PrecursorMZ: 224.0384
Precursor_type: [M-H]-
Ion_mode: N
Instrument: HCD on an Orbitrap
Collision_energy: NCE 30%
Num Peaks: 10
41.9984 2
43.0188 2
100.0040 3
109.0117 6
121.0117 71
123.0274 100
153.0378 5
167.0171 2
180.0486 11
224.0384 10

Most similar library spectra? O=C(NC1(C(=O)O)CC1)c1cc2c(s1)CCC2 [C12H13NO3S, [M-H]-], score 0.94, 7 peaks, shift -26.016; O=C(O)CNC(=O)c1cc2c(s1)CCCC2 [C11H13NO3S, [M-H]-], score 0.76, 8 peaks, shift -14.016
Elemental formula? C10H11NO3S
Putative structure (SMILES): c12cc(C(=O)NCC(=O)O)sc1CCC2
